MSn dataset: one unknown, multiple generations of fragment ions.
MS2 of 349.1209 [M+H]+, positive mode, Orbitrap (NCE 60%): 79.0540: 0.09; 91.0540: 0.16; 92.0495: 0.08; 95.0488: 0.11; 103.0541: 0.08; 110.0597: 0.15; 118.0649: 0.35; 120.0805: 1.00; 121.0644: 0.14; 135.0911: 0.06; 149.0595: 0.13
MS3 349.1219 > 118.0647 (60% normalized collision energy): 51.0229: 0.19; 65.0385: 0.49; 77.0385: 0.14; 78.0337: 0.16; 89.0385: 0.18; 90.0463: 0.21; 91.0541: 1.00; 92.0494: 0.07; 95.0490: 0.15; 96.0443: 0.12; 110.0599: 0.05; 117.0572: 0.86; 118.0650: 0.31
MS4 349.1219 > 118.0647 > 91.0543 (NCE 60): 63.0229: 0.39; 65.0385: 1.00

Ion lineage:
C17H21N2O4S+ -(C9H13NO4S)-> C8H8N+ -(CHN)-> C7H7+
{"formula": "C17H20N2O4S", "name": "3-{[(3-ethylpyridin-2-yl)methyl]sulfamoyl}-4,5-dimethylbenzoic acid", "smiles": "CCc1cccnc1CNS(=O)(=O)c1cc(C(=O)O)cc(C)c1C"}
